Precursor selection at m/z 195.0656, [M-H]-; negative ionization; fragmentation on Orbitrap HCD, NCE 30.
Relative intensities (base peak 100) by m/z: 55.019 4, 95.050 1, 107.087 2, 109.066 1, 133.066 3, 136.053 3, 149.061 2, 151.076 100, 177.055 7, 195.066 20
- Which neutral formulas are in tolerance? C5H13ClN4O2 (+0.9 ppm), C8H14F2OS (-2.4 ppm), C11H13FS (+3.5 ppm), C10H12O4 (-3.5 ppm)
- Formula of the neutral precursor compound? C10H12O4
- NP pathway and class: Shikimates and Phenylpropanoids / Phenolic acids (C6-C1)
- Candidate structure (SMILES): Cc1c(C)c(C(=O)O)c(O)c(C)c1O
- Compound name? 2,4-dihydroxy-3,5,6-trimethylbenzoic acid
- Occurs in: Umbelopsis ramanniana, Aspergillus nidulans
